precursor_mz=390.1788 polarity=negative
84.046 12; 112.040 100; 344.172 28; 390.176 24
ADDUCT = [M+HCOO]-
FORMULA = C17H23N5O3
FRAGMENTS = 344.172 C17H22N5O3-, 112.040 C5H6NO2-, 84.046 C4H6NO-
SMILES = CNC(=O)C1CC(=O)N(C2CN(C(=O)c3cnn(CC4CC4)c3)C2)C1
INSTRUMENT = Bruker timsTOF Pro 2
COLLISION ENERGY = stepped 20/40/60 eV
CCS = 194.7
